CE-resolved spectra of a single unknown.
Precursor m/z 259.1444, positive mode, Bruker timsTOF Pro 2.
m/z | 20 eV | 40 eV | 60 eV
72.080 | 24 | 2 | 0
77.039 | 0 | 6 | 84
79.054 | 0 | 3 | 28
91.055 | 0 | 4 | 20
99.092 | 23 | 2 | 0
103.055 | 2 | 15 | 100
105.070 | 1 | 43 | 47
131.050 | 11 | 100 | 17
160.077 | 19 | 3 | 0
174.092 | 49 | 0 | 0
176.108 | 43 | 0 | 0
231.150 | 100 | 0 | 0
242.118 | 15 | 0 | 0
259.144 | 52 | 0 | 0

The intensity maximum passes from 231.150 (C14H19N2O+) at low energy to 103.055 (C8H7+) at high energy.
1. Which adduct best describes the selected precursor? [M+H-CH3OH]+
2. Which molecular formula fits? C16H22N2O3
3. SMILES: COCc1cccc(CC(=O)N2CCCNC(=O)C2C)c1
